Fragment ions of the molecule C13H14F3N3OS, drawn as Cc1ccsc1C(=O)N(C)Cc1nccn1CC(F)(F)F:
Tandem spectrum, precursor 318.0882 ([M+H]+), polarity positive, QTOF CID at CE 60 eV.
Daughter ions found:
mz,Height (%),Ion
97.0113,25,
125.0061,100,C6H5OS+
163.0485,6,C6H6F3N2+
Collision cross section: 166.4
